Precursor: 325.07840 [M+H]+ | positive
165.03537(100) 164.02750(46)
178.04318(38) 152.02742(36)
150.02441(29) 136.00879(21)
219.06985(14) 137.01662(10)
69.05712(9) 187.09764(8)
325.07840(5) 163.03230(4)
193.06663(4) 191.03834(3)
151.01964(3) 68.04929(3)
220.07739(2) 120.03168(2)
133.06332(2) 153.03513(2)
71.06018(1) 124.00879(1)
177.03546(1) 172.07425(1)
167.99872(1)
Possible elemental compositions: C13H16N4O2S2 (-1.1 ppm), C19H14FO2P (-1.3 ppm), C13H11ClF2N6 (+2.9 ppm), C15H17ClN2O2S (+3.7 ppm), C13H10F6N2O (+4.3 ppm); 47 CHNOPSFCl formulas within 5 ppm
Formula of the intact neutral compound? C13H16N4O2S2
Deduced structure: C1CN(S(=O)(=O)C2CC2)CCN1c1nc2cnccc2s1
MS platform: Orbitrap ID-X
CE: NCE 60%
